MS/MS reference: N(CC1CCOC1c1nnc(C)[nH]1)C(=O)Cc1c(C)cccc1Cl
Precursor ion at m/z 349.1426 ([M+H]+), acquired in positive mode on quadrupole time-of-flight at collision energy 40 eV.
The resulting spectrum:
# Dominant, > 30 %
136.087 [C7H10N3+], 139.031 [C8H8Cl+], 154.098 [C7H12N3O+], 166.098 [C8H12N3O+]
# Intermediate, 5–30 %
95.061, 124.087 [C6H10N3+], 138.103 [C7H12N3+], 148.087 [C8H10N3+]
# Minor, ≤ 5 %
78.034 [C5H4N+], 83.050 [C5H7O+], 96.056 [C4H6N3+], 103.054 [C8H7+], 110.035 [C4H4N3O+], 112.051 [C4H6N3O+], 134.071 [C7H8N3+], 165.114 [C8H13N4+], 183.125 [C8H15N4O+]
CCS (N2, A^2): 179.2
